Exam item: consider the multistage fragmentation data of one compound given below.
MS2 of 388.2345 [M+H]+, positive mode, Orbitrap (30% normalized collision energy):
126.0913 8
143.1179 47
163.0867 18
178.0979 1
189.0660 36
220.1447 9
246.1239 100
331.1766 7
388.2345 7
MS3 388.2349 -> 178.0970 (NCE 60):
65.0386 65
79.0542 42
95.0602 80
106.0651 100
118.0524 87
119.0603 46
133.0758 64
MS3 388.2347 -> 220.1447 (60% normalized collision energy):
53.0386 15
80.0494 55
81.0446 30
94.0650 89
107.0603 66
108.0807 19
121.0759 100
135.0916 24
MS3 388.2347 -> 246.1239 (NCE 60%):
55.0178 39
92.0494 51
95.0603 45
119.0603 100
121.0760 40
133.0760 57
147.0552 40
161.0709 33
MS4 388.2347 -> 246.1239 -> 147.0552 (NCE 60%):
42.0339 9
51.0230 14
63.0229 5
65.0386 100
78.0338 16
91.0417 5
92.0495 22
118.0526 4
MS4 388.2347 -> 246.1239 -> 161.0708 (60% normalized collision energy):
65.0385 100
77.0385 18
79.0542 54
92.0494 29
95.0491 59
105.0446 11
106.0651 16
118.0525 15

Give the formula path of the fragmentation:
C20H30N5O3+ -(C11H18N2O2)-> C9H12N3O+
C20H30N5O3+ -(C8H12N2O2)-> C12H18N3O+
C20H30N5O3+ -(C7H14N2O)-> C13H16N3O2+ -(C5H9NO)-> C8H7N2O+
C20H30N5O3+ -(C7H14N2O)-> C13H16N3O2+ -(C4H7NO)-> C9H9N2O+
formula	C20H29N5O3
smiles	Cn1cncc1C1C(C(=O)N2CCCC(CC(N)=O)C2)CCC(=O)N1C1CC1
